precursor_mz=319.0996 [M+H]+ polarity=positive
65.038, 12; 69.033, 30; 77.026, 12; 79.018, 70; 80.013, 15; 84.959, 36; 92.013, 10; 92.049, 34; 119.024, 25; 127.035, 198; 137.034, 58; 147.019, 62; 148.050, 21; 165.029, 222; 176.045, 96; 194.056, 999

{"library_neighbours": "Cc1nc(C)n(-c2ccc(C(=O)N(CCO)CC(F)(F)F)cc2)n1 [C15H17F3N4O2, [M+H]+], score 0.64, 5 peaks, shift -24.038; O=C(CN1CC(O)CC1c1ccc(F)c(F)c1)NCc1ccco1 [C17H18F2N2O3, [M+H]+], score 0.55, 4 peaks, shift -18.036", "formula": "C15H12F2N4O2", "fragments": "176.045 C8H6N3O2+, 147.019 C7H3N2O2+, 127.035 C7H5F2+", "groups": "amide; methoxy; benzene ring; imidazole; aryl fluoride", "smiles": "COc1ccc2nc(C(=O)NCc3cc(F)ccc3F)cn2n1", "name": "N-[(2,5-DIFLUOROPHENYL)METHYL]-6-METHOXYIMIDAZO[1,2-B]PYRIDAZINE-2-CARBOXAMIDE", "instrument": "Orbitrap ID-X", "collision_energy": "NCE 60"}
